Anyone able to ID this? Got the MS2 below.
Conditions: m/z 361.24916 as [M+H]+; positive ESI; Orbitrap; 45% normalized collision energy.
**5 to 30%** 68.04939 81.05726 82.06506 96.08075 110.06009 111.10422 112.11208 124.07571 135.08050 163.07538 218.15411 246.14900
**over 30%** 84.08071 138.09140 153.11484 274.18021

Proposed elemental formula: C21H32N2O3. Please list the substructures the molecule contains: amide, tertiary amine, benzene ring, piperidine, morpholine. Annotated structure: Cc1cc(C)cc(OCC(=O)N2CCCCC2CCN2CCOCC2)c1.
